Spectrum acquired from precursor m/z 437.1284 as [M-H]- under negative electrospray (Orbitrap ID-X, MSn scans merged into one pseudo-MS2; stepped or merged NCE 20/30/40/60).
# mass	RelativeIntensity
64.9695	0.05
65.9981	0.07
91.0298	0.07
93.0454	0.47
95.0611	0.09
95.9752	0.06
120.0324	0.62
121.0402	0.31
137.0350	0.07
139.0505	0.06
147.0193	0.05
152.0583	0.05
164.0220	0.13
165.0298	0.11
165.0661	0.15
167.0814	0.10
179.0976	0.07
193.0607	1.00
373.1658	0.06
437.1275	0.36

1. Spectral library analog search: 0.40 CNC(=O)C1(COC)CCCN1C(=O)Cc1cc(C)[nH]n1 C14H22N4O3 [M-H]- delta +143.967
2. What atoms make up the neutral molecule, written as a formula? C19H23FN4O5S
3. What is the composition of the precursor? C19H22FN4O5S-
4. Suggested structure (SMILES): CCOC(=O)C1=CN(CC(=O)N2CCN(c3ccc(F)cc3)CC2)S(=O)(=O)N=C1C
